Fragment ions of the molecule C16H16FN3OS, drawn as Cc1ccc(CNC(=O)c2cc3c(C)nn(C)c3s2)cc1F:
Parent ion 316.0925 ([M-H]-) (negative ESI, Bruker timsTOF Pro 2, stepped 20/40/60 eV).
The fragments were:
mz <- c(151.034, 136.010, 94.984)
intensity <- c(1.00, 0.61, 0.08)
CCS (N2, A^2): 182.3
